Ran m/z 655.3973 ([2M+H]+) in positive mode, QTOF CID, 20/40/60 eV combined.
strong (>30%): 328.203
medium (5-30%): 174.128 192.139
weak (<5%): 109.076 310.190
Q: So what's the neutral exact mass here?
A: 327.1947
Q: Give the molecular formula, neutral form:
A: C19H25N3O2
Q: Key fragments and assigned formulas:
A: 328.203 C19H26N3O2+; 192.139 C12H18NO+; 174.128 C12H16N+; 109.076 C6H9N2+
Q: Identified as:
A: 2-(3,5-dimethyl-1H-pyrazol-4-yl)-1-[3-(hydroxymethyl)-3-phenylpiperidin-1-yl]ethan-1-one
Q: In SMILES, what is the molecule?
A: Cc1n[nH]c(C)c1CC(=O)N1CCCC(CO)(c2ccccc2)C1
